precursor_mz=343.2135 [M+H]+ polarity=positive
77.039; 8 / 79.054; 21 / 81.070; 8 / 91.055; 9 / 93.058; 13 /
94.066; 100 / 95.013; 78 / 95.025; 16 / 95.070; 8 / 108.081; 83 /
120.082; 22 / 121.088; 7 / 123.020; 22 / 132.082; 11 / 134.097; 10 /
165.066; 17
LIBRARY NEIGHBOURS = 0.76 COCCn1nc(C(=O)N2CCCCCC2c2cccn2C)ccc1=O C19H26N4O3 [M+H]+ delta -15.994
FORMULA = C19H26N4O2
FRAGMENTS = 165.066 C8H9N2O2+; 123.020 C5H3N2O2+; 120.082 C8H10N+; 108.081 C7H10N+; 95.025 C4H3N2O+; 94.066 C6H8N+; 93.058 C6H7N+; 79.054 C6H7+
SMILES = CCCn1nc(C(=O)N2CCCCCC2c2cccn2C)ccc1=O
INSTRUMENT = Bruker timsTOF Pro 2
COLLISION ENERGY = 60 eV
CCS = 185.4
